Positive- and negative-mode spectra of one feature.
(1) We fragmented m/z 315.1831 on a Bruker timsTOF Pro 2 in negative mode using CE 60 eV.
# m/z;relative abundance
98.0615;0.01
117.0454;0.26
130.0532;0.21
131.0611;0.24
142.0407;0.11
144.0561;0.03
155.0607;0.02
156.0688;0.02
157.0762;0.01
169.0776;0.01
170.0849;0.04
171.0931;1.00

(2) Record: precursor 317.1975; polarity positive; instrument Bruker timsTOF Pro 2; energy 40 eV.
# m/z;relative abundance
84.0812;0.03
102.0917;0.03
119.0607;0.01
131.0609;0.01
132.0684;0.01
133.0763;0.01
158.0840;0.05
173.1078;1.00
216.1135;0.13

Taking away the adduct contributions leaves 316.1904 from 315.1831 as [M-H]-, 316.1902 from 317.1975 as [M+H]+.
Write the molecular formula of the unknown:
C17H24N4O2
MS2 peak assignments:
from the [M-H]- precursor, 171.0931 C11H11N2-; 142.0407 C8H4N3-; 131.0611 C8H7N2-; 130.0532 C8H6N2-; 117.0454 C7H5N2-
Candidate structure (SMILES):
CC(C)C(NC(=O)N1CCCC(O)C1)c1nc2ccccc2[nH]1
